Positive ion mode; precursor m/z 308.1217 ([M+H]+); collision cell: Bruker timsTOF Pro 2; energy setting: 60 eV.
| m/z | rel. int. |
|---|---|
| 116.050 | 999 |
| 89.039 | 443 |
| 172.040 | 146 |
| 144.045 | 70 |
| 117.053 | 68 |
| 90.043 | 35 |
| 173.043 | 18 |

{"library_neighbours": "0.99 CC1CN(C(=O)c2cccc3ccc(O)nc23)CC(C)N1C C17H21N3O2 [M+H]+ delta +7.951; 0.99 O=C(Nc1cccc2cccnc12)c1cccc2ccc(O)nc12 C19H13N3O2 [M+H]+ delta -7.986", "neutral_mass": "307.1132", "candidate_formulas": "C7H17ClF3N7O (+2.9 ppm), C15H15F2N3O2 (+3.9 ppm), C11H22N3O3PS (+8.1 ppm); 37 CHNOPSFCl formulas within 10 ppm", "formula": "C15H15F2N3O2", "rdbe": "9", "smiles": "O=C(c1cccc2ccc(O)nc12)N1CCNCC1C(F)F", "name": "8-[2-(difluoromethyl)piperazine-1-carbonyl]quinolin-2-ol"}
